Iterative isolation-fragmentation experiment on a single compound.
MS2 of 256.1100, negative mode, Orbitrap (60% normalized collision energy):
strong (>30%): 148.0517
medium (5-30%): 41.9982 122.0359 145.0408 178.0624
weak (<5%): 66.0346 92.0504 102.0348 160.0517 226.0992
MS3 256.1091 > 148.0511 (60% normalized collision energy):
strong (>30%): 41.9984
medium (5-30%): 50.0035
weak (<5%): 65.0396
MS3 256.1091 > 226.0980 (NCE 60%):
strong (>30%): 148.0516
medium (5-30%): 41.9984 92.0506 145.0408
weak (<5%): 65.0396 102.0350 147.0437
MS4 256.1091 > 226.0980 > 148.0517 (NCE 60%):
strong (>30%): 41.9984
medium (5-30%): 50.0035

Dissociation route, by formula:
C14H14N3O2- -(C7H8O)-> C7H6N3O-
C14H14N3O2- -(CH2O)-> C13H12N3O- -(C6H6)-> C7H6N3O-
Question: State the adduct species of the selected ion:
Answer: [M-H]-
Question: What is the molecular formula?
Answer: C14H15N3O2
Question: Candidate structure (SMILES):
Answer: c1ccc(C(=O)Nc2cc(C3CCCO3)n[nH]2)cc1
